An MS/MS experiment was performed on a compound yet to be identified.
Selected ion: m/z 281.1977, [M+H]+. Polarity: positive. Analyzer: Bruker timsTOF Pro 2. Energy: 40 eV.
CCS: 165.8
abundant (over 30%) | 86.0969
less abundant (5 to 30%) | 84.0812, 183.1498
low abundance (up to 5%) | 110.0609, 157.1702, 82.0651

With [M+H]+ as the ion type, we get M = 281.1977 - 1.0073 = 280.1904.
A 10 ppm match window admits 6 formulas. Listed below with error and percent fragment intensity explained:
C14H24N4O2 +1.8 ppm, 100%
C11H25FN4O3 -2.3 ppm, 92%
C12H29N2O3P -4.1 ppm, 89%
C9H25ClN8 +4.8 ppm, 89%
C14H24N4O2 (+1.8 ppm, RDBE 5) gives the best fit to the product ions.
Consistent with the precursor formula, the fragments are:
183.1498 C10H19N2O+, loss of C4H6N2O
157.1702 C9H21N2+, loss of C5H4N2O2
110.0609 C6H8NO+, loss of C8H17N3O
86.0969 C5H12N+, loss of C9H13N3O2
84.0812 C5H10N+, loss of C9H15N3O2
Product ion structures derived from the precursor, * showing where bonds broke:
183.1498 *C(=O)N1CCC(CN(CC)CC)C1
157.1702 *N1CCC(CN(CC)CC)C1
110.0609 *CC1CCN(C(*)=O)C1
86.0969 *CN(CC)CC
Everything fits CCN(CC)CC1CCN(C(=O)Nc2conc2C)C1, a C14H24N4O2 molecule.
